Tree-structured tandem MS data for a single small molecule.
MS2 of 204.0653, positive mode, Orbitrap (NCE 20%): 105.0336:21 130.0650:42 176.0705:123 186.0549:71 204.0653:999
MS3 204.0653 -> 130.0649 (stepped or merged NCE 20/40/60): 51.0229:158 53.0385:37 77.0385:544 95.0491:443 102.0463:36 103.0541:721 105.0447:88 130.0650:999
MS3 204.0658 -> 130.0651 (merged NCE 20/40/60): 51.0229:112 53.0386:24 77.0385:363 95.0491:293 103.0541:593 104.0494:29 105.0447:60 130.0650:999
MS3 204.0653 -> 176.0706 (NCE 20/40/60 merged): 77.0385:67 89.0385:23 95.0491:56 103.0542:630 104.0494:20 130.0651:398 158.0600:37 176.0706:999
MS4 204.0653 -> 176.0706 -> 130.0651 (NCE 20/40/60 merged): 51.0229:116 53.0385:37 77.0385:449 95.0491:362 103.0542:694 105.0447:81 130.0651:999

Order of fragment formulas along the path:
C11H10NO3+ -(C2H2O3)-> C9H8N+
C11H10NO3+ -(C2H2O3)-> C9H8N+
C11H10NO3+ -(CO)-> C10H10NO2+ -(CH2O2)-> C9H8N+
- Anyone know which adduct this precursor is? [M+H]+
- Molecular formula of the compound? C11H9NO3
- Translate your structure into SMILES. Cc1nc(C(=O)O)c(-c2ccccc2)o1
